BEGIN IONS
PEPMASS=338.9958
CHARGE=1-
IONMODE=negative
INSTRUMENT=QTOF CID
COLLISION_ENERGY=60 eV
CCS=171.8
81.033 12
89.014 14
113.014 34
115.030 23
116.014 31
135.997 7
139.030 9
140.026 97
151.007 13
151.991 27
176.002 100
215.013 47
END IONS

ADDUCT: [M-H]-
FORMULA: C12H9ClN4O4S
SMILES: Cn1nc(NS(=O)(=O)c2ccc(C#N)c(Cl)c2)cc1C(=O)O
